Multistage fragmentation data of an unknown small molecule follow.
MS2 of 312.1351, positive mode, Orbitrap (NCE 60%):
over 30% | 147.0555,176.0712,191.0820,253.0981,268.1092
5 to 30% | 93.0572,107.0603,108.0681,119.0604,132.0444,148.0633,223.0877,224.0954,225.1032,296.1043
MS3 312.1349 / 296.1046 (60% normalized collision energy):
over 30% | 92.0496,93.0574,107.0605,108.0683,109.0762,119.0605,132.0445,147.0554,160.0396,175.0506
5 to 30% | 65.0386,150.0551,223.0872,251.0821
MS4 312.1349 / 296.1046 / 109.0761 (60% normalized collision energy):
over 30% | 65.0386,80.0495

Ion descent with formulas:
C17H18N3O3+, minus CH4 gives C16H14N3O3+
Fragmented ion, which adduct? [M+H]+
What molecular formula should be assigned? C17H17N3O3
Deduced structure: COc1cc2c(cc1OC)C(c1ccc(N)cc1)=NNC(=O)C2
Compound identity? CFM-2
